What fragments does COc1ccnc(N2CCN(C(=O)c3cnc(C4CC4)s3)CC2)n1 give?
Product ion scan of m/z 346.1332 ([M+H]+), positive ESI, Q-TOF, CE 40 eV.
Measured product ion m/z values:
Product m/z,int,Ion
124.022,100,C6H6NS+
152.017,71,C7H6NOS+
97.011,8,
CCS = 177.8
